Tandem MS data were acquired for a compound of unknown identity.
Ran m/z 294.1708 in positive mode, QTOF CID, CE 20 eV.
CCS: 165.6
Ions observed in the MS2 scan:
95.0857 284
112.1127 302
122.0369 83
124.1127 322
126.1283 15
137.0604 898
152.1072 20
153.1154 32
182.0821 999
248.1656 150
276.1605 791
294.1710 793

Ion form [M+H]+; neutral M computed as 294.1708 - 1.0073 = 293.1635.
Tolerance 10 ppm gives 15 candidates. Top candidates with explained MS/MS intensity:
C16H23NO4 +2.8 ppm, 99%
C14H25F2NOS +3.5 ppm, 70%
C11H24ClN5O2 +5.7 ppm, 70%
C10H24N5O3P +6.3 ppm, 45%
With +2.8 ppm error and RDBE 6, C16H23NO4 fits the fragments better than the alternatives.
Here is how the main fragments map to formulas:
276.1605 C16H22NO3+, loss of water (H2O)
182.0821 C9H12NO3+, loss of C7H12O
137.0604 C8H9O2+, loss of C8H15NO2
124.1127 C8H14N+, loss of C8H10O4
112.1127 C7H14N+, loss of C9H10O4
These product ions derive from COc1ccccc1OCC(=O)NC1CCCC1(C)CO, molecular formula C16H23NO4.
